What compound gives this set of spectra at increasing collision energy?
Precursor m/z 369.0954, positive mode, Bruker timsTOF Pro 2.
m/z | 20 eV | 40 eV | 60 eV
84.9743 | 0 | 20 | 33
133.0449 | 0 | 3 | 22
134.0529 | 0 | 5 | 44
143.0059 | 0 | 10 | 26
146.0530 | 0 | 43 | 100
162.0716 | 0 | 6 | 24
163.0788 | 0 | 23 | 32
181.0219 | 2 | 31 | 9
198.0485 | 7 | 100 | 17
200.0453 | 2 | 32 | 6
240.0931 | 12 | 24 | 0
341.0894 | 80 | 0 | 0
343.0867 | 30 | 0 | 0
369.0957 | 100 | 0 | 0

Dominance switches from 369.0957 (C16H19ClFN4OS+) to 146.0530 (C10H7F+) across the collision energy range.
adduct: [M+H]+
formula: C16H18ClFN4OS
smiles: CC(C)N1CCC(NC(=O)c2csnn2)C1c1ccc(Cl)c(F)c1
